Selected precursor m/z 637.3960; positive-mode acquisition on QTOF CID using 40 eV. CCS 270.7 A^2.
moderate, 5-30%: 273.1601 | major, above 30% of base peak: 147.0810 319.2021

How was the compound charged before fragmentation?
[2M+H]+
Exact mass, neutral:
318.1943
Best-fit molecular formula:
C18H26N2O3
Fragment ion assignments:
319.2021 C18H27N2O3+; 273.1601 C16H21N2O2+; 147.0810 C10H11O+
Structure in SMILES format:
C1CC(NC(=O)c2ccc(C(C)C)cc2)CCN1C(=O)OCC
